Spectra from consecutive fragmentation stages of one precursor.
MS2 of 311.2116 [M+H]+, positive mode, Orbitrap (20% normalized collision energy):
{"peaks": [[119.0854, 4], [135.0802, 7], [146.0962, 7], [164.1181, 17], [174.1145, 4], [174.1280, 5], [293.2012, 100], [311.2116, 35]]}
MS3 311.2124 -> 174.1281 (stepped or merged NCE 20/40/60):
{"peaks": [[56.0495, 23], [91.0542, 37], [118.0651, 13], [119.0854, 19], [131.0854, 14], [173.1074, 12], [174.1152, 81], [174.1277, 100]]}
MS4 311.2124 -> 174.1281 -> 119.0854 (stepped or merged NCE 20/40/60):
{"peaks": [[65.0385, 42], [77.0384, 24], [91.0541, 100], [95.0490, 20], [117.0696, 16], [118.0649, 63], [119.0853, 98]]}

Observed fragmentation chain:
C20H27N2O+ -(C8H11NO)-> C12H16N+ -(C3H5N)-> C9H11+
What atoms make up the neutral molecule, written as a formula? C20H26N2O
Canonical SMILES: Cc1ccc(C(O)CN2CCN(c3ccccc3C)CC2)cc1
Name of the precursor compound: 1-(4-METHYLPHENYL)-2-[4-(2-METHYLPHENYL)PIPERAZIN-1-YL]ETHAN-1-OL
